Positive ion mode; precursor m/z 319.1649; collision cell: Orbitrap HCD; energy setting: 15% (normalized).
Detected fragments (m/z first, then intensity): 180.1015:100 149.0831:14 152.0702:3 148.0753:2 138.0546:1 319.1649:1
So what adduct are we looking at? [M+H]+
What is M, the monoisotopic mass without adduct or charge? 318.1580
Molecular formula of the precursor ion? C17H23N2O4+
Determine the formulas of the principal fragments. 180.1015 C10H14NO2+; 149.0831 C9H11NO+
Fragment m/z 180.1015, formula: C10H14NO2+
From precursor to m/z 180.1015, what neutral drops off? C7H9NO2
What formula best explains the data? C17H22N2O4
Sum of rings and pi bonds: 8
Class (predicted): Benzenoids > Phenol ethers > Aminophenyl ethers
Substructure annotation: methoxy; aniline nitrogen; benzene ring
Annotation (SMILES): COc1cc(N)ccc1OCCCOc1ccc(N)cc1OC
Substance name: 4-[3-(4-amino-2-methoxyphenoxy)propoxy]-3-methoxyaniline
